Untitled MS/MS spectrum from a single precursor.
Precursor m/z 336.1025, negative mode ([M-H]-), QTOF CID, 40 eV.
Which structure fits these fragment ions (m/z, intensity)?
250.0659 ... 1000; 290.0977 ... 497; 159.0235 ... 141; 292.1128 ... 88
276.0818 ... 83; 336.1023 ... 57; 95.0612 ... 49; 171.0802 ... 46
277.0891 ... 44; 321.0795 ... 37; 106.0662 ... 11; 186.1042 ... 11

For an [M-H]- ion, the uncharged species has mass 336.1025 + 1.0073 = 337.1098 Da.
67 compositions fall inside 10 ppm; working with C15H19N3O4S (+0.4 ppm; RDBE 8).
Annotated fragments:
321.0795 C14H15N3O4S-, loss of a methyl radical (CH3)
292.1128 C14H18N3O2S-, loss of carbon dioxide (CO2)
290.0977 C14H16N3O2S-, loss of formic acid (or H2O + CO) (CH2O2)
276.0818 C13H14N3O2S-, loss of C2H4O2
250.0659 C11H12N3O2S-, loss of C4H6O2
159.0235 C5H7N2O2S-, loss of C10H11NO2
95.0612 C5H7N2-, loss of C10H11NO4S
Compound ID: 2-[4-(1,2-dimethyl-1H-imidazole-5-sulfonamido)phenyl]-2-methylpropanoic acid; molecular formula C15H19N3O4S; SMILES Cc1ncc(S(=O)(=O)Nc2ccc(C(C)(C)C(=O)O)cc2)n1C
